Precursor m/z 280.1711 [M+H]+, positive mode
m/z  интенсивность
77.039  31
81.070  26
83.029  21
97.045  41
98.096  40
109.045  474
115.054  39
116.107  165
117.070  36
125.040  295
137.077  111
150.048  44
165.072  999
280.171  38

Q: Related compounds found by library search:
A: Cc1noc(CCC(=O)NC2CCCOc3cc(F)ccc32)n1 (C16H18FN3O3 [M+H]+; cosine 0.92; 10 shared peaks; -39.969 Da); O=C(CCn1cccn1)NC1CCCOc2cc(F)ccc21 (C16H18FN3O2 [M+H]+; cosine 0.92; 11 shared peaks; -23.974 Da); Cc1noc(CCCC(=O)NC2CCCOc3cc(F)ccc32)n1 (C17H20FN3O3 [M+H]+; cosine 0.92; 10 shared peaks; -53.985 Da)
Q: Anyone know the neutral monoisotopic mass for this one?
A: 279.1635
Q: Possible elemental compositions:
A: C16H22FNO2 (+1.3 ppm), C8H21N7O4 (-6.0 ppm), C9H19F2N7O (+6.8 ppm); 9 CHNOPSFCl formulas within 10 ppm
Q: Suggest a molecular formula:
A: C16H22FNO2
Q: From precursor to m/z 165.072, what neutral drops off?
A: C6H13NO
Q: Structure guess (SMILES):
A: c1(F)ccc2c(c1)OCCCC2NCC1CCCC1O
Q: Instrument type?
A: Bruker timsTOF Pro 2
Q: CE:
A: 20/40/60 eV combined
Q: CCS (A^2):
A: 164.3
